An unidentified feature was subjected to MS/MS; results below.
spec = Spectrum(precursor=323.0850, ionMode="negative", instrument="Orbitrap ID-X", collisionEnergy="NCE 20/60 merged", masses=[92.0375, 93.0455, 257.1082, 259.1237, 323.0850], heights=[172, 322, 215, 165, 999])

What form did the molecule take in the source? [M-H]-. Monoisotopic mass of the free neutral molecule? 324.0932. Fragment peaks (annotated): 93.0455 C5H5N2-; 92.0375 C5H4N2-. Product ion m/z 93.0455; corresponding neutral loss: C13H10O2S. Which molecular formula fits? C18H16N2O2S. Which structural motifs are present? aniline nitrogen; sulfonamide; benzene ring; pyridine. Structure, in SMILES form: Cc1ccc(-c2ccc(S(=O)(=O)Nc3cccnc3)cc2)cc1.
